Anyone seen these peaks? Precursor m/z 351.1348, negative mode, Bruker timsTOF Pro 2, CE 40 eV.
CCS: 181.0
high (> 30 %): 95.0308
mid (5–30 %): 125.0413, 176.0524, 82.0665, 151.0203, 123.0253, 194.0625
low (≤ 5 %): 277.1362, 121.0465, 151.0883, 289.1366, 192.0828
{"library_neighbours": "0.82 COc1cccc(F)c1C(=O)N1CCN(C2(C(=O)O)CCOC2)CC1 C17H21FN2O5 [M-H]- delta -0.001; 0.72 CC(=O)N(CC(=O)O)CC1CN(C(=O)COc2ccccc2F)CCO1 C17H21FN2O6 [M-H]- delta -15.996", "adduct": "[M-H]-", "candidate_formulas": "C17H21FN2O5 (-3.9 ppm), C10H21ClF4N6O (+5.5 ppm), C19H25ClO4 (-5.9 ppm), C18H25FN2S2 (-6.4 ppm), C20H20F4O (-8.4 ppm); 76 CHNOPSFCl formulas within 10 ppm", "formula": "C17H21FN2O5", "smiles": "COc1ccc(F)cc1C(=O)N1CCN(C2(C(=O)O)CCOC2)CC1"}
